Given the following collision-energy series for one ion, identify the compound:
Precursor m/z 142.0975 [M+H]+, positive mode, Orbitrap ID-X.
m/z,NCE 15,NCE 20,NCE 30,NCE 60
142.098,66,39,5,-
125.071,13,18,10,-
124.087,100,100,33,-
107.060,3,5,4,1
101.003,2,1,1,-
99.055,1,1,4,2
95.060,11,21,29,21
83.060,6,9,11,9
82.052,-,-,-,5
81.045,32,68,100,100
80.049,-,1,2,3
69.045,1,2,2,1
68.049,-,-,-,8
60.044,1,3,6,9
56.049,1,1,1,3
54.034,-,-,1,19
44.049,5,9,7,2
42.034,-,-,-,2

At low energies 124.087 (C6H10N3+) dominates the spectrum; 81.045 (C4H5N2+) does so at high energies.
Fragments: 125.071 C6H9N2O+, 124.087 C6H10N3+, 95.060 C5H7N2+, 83.060 C4H7N2+, 81.045 C4H5N2+, 54.034 C3H4N+
Formula: C6H11N3O
Smiles: NC(CO)Cc1cnc[nH]1
Name: L-histidinol
